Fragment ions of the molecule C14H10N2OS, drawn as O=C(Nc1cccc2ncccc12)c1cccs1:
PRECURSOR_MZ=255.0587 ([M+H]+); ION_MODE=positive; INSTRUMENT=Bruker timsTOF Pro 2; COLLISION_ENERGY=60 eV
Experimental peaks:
171.056 [8],
146.061 [4],
145.076 [11],
144.069 [12],
143.061 [4],
142.053 [3],
128.050 [9],
117.058 [61],
116.050 [10],
110.991 [100],
101.039 [3],
91.054 [7],
90.047 [8],
89.039 [7],
82.995 [25]
Ion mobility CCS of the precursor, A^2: 157.6
